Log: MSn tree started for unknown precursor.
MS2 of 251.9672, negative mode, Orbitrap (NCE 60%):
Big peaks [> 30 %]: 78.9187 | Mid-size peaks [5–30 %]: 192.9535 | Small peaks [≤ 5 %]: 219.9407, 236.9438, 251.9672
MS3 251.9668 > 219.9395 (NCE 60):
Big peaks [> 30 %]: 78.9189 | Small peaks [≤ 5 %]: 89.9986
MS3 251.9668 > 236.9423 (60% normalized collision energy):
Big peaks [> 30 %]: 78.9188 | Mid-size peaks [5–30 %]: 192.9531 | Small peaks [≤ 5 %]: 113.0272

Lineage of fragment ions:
C10H7BrNO2- -(CH4O)-> C9H3BrNO-
C10H7BrNO2- -(CH3)-> C9H4BrNO2-
Question: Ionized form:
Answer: [M-H]-
Question: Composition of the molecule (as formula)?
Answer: C10H8BrNO2
Question: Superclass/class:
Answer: Indoles and derivatives
Question: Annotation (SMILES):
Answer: COC(=O)c1c[nH]c2ccc(Br)cc12
